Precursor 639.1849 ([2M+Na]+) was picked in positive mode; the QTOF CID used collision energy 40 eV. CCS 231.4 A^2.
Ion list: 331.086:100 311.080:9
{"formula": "C15H14F2N2O3", "precursor_ion": "C30H28F4N4NaO6+", "fragments": "331.086 C15H14F2N2NaO3+; 311.080 C15H13FN2NaO3+"}
